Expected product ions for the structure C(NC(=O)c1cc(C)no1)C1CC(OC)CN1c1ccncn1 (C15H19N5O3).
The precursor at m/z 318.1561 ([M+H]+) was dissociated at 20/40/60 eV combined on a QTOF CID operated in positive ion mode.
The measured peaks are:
318.1567:100 286.1305:2 192.1138:12 160.0874:19 152.0825:7 146.0718:3 137.0588:6 134.0721:2 133.0765:2 120.0559:19 110.0239:5 108.0561:6 96.0558:3 82.0659:3 82.0294:7 80.0375:4
CCS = 177.9
